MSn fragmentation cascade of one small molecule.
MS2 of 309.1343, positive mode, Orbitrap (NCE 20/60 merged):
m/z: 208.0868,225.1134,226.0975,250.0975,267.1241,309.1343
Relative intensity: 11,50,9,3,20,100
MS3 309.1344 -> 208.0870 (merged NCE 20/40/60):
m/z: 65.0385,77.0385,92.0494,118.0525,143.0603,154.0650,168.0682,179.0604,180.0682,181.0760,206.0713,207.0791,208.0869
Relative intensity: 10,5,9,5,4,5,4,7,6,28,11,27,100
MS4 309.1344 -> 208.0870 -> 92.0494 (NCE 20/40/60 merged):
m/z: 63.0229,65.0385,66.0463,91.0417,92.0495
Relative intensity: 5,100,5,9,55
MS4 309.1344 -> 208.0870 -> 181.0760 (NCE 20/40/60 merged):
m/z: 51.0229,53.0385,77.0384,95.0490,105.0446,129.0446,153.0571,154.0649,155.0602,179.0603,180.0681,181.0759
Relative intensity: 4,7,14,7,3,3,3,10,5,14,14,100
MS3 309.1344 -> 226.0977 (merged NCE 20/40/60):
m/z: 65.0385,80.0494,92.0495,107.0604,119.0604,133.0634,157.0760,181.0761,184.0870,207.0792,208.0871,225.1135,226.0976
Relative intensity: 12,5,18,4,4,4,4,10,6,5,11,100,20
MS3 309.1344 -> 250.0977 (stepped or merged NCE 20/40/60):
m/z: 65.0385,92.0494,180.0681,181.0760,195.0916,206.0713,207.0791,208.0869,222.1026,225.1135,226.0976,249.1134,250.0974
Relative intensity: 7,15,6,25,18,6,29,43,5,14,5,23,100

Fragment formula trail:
C17H17N4O2+ -(C4H7NO2)-> C13H10N3+ -(CHN)-> C12H9N2+
C17H17N4O2+ -(C2H5NO)-> C15H12N3O+
What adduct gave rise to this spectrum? [M+H]+. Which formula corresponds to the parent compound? C17H16N4O2. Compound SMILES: CC(=O)Nc1cc(NC(C)=O)cc(-c2nc3ccccc3[nH]2)c1.
